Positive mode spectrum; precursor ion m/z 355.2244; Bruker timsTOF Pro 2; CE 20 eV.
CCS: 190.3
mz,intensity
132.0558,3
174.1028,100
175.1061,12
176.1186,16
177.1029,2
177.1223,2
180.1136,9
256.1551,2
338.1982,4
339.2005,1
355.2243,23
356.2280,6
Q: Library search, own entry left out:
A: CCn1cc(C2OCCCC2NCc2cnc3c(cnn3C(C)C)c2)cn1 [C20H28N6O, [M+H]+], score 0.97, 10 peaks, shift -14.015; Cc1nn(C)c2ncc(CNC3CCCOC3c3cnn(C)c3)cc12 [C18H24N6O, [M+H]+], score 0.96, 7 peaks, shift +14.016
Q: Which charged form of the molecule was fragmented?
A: [M+H]+
Q: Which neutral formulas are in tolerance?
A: C19H26N6O (+0.9 ppm), C18H30F4O2 (-3.0 ppm), C13H28F2N6O3 (-5.6 ppm), C23H30O3 (-6.7 ppm), C15H32ClFN4O2 (-7.5 ppm); 36 CHNOPSFCl formulas within 10 ppm
Q: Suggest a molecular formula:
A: C19H26N6O
Q: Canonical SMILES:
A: CC(C)n1ncc2cc(CNC3CCCOC3c3cnn(C)c3)cnc21
